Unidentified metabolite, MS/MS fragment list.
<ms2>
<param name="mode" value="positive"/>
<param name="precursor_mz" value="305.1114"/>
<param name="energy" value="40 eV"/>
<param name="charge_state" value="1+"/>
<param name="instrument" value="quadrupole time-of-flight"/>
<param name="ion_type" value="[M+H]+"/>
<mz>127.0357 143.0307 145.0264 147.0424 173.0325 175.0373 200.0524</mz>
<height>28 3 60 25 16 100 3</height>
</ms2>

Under [M+H]+, neutral M equals 305.1114 - 1.0073 = 304.1041 Da.
10 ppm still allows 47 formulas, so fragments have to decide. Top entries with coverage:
C8H21N2O8P +1.9 ppm, 100%
C13H15F3N2O3 +2.1 ppm, 100%
C11H12N8O3 +2.9 ppm, 100%
C16H14F2N2O2 +5.9 ppm, 100%
C11H12N8O3 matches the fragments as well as C13H15F3N2O3; still, the formula is C13H15F3N2O3 (+2.1 ppm, RDBE 6).
Product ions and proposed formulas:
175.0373 C8H6F3O+, loss of C5H10N2O2
147.0424 C7H6F3+, loss of C6H10N2O3
145.0264 C7H4F3+, loss of C6H12N2O3
127.0357 C7H5F2+, loss of C6H11FN2O3
Fragment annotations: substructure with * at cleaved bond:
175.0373 *COc1cccc(C(F)(F)F)c1
147.0424 *c1cccc(C(F)(F)F)c1
145.0264 *c1cccc(C(F)(F)F)c1
Assigned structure c1(OCC(=O)NC(=O)NCCC)cccc(C(F)(F)F)c1; molecular formula C13H15F3N2O3.
